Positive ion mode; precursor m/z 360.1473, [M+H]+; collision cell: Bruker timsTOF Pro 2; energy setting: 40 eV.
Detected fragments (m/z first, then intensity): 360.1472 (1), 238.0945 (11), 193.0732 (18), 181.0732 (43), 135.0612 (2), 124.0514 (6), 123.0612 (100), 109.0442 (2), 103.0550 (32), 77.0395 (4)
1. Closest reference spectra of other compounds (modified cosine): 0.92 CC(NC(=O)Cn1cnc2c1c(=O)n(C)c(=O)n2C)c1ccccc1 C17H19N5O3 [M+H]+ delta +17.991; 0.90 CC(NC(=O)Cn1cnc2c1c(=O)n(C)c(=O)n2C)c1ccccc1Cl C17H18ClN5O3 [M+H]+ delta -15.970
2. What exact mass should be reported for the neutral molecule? 359.1394
3. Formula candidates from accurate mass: C17H18FN5O3 (+1.8 ppm), C9H19F6N5O3 (+2.3 ppm), C9H23ClFN9OS (-5.2 ppm), C12H27ClN3O5P (+6.5 ppm); 67 CHNOPSFCl formulas within 10 ppm
4. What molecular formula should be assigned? C17H18FN5O3
5. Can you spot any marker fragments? 109.0442 = fluorobenzyl
6. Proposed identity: 2-(1,3-dimethyl-2,6-dioxo-2,3,6,7-tetrahydro-1H-purin-7-yl)-N-[1-(4-fluorophenyl)ethyl]acetamide
7. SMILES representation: CC(NC(=O)Cn1cnc2c1c(=O)n(C)c(=O)n2C)c1ccc(F)cc1
